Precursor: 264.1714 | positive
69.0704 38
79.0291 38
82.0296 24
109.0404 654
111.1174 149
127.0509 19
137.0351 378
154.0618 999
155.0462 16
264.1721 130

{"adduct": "[M+H]+", "candidate_formulas": "C11H22FN3O3 (-1.5 ppm), C14H21N3O2 (+2.8 ppm), C12H26NO3P (-3.4 ppm), C13H26ClNO2 (-4.1 ppm), C9H22ClN7 (+6.1 ppm); 8 CHNOPSFCl formulas within 10 ppm", "formula": "C14H21N3O2", "rdbe": "6", "name": "N-(2,6-dimethylcyclohexyl)-6-methoxypyrazine-2-carboxamide", "smiles": "COc1cncc(C(=O)NC2C(C)CCCC2C)n1", "instrument": "Bruker timsTOF Pro 2", "collision_energy": "20/40/60 eV combined", "ccs": "162.9"}
